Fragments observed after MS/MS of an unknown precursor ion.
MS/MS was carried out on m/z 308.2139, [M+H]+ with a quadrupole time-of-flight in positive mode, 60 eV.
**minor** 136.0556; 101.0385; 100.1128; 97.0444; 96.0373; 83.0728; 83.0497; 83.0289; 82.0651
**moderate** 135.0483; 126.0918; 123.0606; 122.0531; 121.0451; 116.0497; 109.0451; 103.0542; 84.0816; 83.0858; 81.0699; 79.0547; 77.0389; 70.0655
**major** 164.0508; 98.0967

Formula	C17H26FN3O
Smiles	CC1CCCCN1C(=O)NCc1ccc(F)c(CN(C)C)c1
